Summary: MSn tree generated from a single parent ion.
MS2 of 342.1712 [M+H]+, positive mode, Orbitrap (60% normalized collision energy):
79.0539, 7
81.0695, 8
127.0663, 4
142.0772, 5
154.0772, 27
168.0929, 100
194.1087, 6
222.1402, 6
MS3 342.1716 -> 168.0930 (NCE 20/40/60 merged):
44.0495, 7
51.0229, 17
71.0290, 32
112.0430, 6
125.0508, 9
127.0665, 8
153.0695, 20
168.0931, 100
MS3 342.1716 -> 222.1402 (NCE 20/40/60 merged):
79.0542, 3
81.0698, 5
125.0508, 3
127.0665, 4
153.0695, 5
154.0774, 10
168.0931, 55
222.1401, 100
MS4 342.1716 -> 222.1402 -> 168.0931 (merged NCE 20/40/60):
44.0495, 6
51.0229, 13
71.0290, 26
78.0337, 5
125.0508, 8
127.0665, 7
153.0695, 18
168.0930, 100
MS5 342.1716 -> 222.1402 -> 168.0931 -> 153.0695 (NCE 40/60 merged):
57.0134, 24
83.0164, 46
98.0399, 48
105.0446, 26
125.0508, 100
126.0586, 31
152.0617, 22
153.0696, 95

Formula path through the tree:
C18H21FN5O+ -(C10H10N2O)-> C8H11FN3+
C18H21FN5O+ -(C6H4N2O)-> C12H17FN3+ -(C4H6)-> C8H11FN3+ -(CH3)-> C7H8FN3+
Q: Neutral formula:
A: C18H20FN5O
Q: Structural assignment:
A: N1(c2ncnc(CC)c2F)CCCC(COc2cc(C#N)ccn2)C1
